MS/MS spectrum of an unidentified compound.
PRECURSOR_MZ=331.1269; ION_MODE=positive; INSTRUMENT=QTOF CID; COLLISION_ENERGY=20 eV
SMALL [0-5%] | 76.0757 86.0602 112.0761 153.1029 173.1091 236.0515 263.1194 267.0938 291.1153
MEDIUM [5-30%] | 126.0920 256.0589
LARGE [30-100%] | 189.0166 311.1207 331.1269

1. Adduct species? [M+H]+
2. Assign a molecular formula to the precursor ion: C15H18F3N2O3+
3. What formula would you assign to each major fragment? 311.1207 C15H17F2N2O3+; 256.0589 C12H9F3NO2+; 189.0166 C8H4F3O2+; 126.0920 C7H12NO+
4. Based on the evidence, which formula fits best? C15H17F3N2O3
5. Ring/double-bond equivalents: 7
6. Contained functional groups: amide; tertiary amine; benzene ring; morpholine; pyrrolidine; aryl fluoride
7. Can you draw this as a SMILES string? CN1CCOC2CN(C(=O)c3ccc(F)cc3OC(F)F)CC21
